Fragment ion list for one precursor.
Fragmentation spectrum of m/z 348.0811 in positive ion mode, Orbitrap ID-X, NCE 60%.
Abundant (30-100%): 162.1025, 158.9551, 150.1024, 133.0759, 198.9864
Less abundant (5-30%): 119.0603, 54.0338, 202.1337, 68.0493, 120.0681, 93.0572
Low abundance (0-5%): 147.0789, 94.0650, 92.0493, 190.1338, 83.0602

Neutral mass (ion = [M+H]+): 348.0811 - 1.0073 = 347.0738 Da.
Elemental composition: C15H18BrN5, -2.1 ppm, RDBE 9.
Major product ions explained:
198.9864 C7H8BrN2+, loss of C8H11N3
162.1025 C9H12N3+, loss of C6H7BrN2
158.9551 C4H4BrN2+, loss of C11H15N3
150.1024 C8H12N3+, loss of C7H7BrN2
133.0759 C8H9N2+, loss of C7H10BrN3
119.0603 C7H7N2+, loss of C8H12BrN3
54.0338 C3H4N+, loss of C12H15BrN4
The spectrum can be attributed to 4-{3-[(4-bromo-1H-pyrazol-1-yl)methyl]azetidin-1-yl}-2-cyclopropyl-6-methylpyrimidine, C15H18BrN5, Cc1cc(N2CC(Cn3cc(Br)cn3)C2)nc(C2CC2)n1.
